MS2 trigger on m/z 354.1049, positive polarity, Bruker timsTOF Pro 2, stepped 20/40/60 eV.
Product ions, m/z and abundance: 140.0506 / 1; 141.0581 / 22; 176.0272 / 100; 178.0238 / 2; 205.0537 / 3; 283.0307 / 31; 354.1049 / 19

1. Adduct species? [M+H]+
2. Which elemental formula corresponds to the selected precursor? C16H21ClN3O2S+
3. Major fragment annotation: 283.0307 C12H12ClN2O2S+, 205.0537 C11H10ClN2+, 141.0581 C10H7N+
4. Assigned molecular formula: C16H20ClN3O2S
5. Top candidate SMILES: O=S(=O)(CCNCc1ccc(Cl)c2cccnc12)N1CCCC1
6. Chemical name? [(5-chloroquinolin-8-yl)methyl][2-(pyrrolidine-1-sulfonyl)ethyl]amine
